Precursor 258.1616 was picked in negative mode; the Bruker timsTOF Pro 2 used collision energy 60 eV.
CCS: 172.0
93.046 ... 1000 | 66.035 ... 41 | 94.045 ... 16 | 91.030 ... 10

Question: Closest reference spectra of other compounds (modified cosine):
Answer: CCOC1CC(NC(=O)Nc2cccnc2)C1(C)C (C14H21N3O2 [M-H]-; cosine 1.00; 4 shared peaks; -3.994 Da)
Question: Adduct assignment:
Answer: [M-H]-
Question: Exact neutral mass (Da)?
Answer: 259.1685
Question: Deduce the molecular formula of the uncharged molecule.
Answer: C15H21N3O
Question: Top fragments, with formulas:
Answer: 93.046 C5H5N2-, 66.035 C4H4N-
Question: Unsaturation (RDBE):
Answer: 7
Question: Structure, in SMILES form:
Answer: O=C(Nc1cccnc1)NC1CCCC(C2CC2)C1
